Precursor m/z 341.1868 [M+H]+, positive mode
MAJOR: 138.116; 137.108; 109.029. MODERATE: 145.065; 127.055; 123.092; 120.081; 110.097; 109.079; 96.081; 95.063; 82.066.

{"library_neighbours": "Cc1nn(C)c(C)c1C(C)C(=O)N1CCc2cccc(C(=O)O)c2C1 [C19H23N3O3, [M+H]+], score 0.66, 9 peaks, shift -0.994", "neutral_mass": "340.1787", "formula": "C20H24N2O3", "precursor_ion": "C20H25N2O3+", "fragments": "138.116 C8H14N2+; 137.108 C8H13N2+; 109.029 C6H5O2+", "smiles": "O=C(c1occc1COc1ccccc1)N1CCN2CCCCC2C1", "instrument": "Bruker timsTOF Pro 2", "collision_energy": "60 eV", "ccs": "172.2"}
